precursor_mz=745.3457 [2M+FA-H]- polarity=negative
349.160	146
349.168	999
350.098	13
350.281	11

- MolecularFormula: C20H22N4O2
- Annotated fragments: 349.168 C20H21N4O2-
- From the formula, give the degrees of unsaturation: 12
- Which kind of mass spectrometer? Bruker timsTOF Pro 2
- Which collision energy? 40 eV
- Collision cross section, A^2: 269.7
